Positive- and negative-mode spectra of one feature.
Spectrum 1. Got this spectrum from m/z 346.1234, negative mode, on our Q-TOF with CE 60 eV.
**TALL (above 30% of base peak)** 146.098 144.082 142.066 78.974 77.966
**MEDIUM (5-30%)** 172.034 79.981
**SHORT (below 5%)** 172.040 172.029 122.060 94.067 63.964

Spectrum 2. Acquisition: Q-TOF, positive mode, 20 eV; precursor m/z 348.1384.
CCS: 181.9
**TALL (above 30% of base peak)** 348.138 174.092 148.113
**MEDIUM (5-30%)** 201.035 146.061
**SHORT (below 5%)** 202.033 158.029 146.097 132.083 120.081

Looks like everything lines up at 347.1307 from 346.1234 as [M-H]-, 347.1311 from 348.1384 as [M+H]+ neutral.
Q: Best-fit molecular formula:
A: C17H21N3O3S
Q: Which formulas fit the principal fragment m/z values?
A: from the [M+H]+ precursor, 174.092 C11H12NO+; 148.113 C10H14N+; 146.061 C9H8NO+; 120.081 C8H10N+
Q: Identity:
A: 2,4-dimethyl-5-(7-methyl-1,2,3,4-tetrahydroquinoline-1-carbonyl)-1H-pyrrole-3-sulfonamide
Q: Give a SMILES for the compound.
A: Cc1ccc2c(c1)N(C(=O)c1[nH]c(C)c(S(N)(=O)=O)c1C)CCC2
